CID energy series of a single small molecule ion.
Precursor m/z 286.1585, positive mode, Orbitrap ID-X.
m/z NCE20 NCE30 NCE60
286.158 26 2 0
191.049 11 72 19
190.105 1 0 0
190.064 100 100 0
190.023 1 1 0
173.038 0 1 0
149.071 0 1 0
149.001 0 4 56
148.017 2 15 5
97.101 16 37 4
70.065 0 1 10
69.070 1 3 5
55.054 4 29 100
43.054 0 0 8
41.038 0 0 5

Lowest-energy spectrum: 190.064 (C6H12N3O2S+) on top. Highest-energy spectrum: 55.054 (C4H7+) on top.
adduct	[M+H]+
fragments	190.064 C6H12N3O2S+; 148.017 C3H6N3O2S+; 97.101 C7H13+; 70.065 C4H8N+; 55.054 C4H7+
formula	C13H23N3O2S
smiles	CC(C)n1cnc(S(=O)(=O)NC2CCCC2(C)C)c1
